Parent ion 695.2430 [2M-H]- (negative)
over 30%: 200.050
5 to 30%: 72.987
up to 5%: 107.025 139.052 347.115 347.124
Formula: C16H20N4O3S
Smiles: COC(=O)CCCc1nnc(NC(=O)NC(C)c2ccccc2)s1
Name: methyl 4-(5-{[(1-phenylethyl)carbamoyl]amino}-1,3,4-thiadiazol-2-yl)butanoate
Instrument: Bruker timsTOF Pro 2
Collision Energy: 60 eV
Ccs: 273.1
